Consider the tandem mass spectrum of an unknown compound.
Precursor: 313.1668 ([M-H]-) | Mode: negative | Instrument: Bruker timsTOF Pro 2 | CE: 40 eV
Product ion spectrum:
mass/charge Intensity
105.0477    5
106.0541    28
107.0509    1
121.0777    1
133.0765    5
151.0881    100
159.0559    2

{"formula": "C17H22N4O2", "smiles": "O=C(NCc1ccncc1CC)C1CCCOC1c1cn[nH]c1"}
